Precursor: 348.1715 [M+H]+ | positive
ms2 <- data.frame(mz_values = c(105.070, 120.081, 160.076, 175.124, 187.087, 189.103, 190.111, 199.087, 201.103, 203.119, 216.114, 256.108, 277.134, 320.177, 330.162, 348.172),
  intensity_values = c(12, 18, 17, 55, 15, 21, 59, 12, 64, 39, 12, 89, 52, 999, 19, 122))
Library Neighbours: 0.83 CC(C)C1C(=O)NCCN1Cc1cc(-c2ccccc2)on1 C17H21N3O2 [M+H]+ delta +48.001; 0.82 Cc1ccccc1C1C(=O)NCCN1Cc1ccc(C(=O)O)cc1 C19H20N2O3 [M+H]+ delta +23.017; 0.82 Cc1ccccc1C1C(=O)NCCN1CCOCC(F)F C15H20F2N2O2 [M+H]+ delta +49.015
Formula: C21H21N3O2
Fragments: 320.177 C20H22N3O+; 256.108 C14H14N3O2+; 201.103 C12H13N2O+; 190.111 C11H14N2O+; 175.124 C11H15N2+
Smiles: Cc1ccccc1C1C(=O)NCCN1Cc1cc(-c2ccccc2)on1
Name: 3-(2-methylphenyl)-4-[(5-phenyl-1,2-oxazol-3-yl)methyl]piperazin-2-one
Instrument: Bruker timsTOF Pro 2
Collision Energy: 20 eV
Ccs: 188.2
